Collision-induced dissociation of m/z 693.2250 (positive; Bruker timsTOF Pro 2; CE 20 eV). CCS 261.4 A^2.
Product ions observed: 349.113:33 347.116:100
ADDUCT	[2M+H]+
FORMULA	C18H19ClN2O3
PRECURSOR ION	C36H39Cl2N4O6+
